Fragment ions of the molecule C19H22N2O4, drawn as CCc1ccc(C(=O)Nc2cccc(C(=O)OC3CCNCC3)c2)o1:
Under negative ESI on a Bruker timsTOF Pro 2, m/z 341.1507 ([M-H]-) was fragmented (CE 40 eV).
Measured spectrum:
95.050 | 100 "C6H7O-"; 118.029 | 28 "C7H4NO-"; 121.029 | 5 "C7H5O2-"; 162.019 | 16 "C8H4NO3-"; 162.023 | 4; 214.087 | 3 "C13H12NO2-";
240.069 | 3; 258.078 | 2 "C14H12NO4-"; 341.149 | 10 "C19H21N2O4-"
Collision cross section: 194.8
